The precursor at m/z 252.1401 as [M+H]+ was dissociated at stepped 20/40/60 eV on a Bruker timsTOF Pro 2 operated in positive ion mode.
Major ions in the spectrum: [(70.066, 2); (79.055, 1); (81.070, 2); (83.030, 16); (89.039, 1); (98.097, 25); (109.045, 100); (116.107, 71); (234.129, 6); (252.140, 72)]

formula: C14H18FNO2
groups: amide; alcohol; benzene ring; piperidine; aryl fluoride
smiles: O=C(Cc1cccc(F)c1)N1CCCC(CO)C1
